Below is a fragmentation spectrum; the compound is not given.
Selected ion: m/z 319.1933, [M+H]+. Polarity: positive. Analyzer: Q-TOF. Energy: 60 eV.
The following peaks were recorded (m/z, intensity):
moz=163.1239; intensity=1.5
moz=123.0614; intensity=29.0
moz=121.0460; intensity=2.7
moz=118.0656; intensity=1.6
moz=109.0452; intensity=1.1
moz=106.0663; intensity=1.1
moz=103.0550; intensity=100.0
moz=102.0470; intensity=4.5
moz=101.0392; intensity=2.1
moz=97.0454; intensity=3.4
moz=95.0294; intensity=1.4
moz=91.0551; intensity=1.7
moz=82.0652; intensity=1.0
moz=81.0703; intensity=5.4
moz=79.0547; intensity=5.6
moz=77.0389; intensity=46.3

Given [M+H]+, one obtains M = 319.1933 - 1.0073 = 318.1860 Da.
Formula: C17H23FN4O, +1.4 ppm, RDBE 8 (one of 19 candidates at 10 ppm).
Interpreting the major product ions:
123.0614 C8H8F+, loss of C9H16N4O
97.0454 C6H6F+, loss of C11H18N4O
81.0703 C6H9+, loss of C11H15FN4O
79.0547 C6H7+, loss of C11H17FN4O
77.0389 C6H5+, loss of C11H19FN4O; phenyl
For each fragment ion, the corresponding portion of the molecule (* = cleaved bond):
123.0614 *CCc1ccccc1F
97.0454 *c1ccccc1F
81.0703 *C1CCCCC1*
77.0389 *c1ccccc1*
Best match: OCc1cn(C2CCCCC2NCCc2ccccc2F)nn1 [C17H23FN4O]
FYI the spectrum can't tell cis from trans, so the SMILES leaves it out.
